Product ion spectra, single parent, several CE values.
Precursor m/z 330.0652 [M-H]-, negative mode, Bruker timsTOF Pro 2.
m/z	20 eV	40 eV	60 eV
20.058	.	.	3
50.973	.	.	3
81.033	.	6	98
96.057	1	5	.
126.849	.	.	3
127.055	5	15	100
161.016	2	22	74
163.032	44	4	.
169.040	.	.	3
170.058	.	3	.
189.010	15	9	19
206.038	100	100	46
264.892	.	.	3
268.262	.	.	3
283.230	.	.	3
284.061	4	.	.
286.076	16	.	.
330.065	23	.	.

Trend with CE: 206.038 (C11H9ClNO-) dominant early, 127.055 (C10H7-) dominant late.
- Assigned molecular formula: C16H14ClN3O3
- SMILES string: O=C(O)Cn1ccc(NC(=O)C2C3Cc4c(Cl)cccc4C32)n1
